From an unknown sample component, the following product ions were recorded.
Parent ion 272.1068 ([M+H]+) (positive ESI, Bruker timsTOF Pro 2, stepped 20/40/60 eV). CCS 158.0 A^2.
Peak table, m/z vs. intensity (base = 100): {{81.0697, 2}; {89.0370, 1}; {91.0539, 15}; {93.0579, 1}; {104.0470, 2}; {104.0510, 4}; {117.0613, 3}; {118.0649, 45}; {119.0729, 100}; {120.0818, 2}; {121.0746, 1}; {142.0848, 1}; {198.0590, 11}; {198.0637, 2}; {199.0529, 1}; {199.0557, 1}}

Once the [M+H]+ adduct is accounted for, M = 272.1068 - 1.0073 = 271.0995 Da.
My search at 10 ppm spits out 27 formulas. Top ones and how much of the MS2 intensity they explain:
C9H11F2N7O +0.8 ppm, 97%
C11H17N3O3S +1.7 ppm, 99%
C11H15ClFN5 -1.8 ppm, 96%
C6H12F3N7O2 -3.4 ppm, 97%
C12H10FN7 +5.0 ppm, 98%
Fragment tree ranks C11H17N3O3S first (+1.7 ppm, RDBE 5).
Interpretation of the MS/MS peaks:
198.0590 C9H12NO2S+, loss of C2H6N2O
119.0729 C8H9N+, loss of C3H9N2O3S
118.0649 C8H8N+, loss of C3H10N2O3S
91.0539 C7H7+, loss of C4H11N3O3S; benzyl/tropylium
Structural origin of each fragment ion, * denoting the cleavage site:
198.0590 *C(C)c1ccccc1NS(C)(=O)=O
Formula C11H17N3O3S - structure CNC(=O)NC(C)c1ccccc1NS(C)(=O)=O.
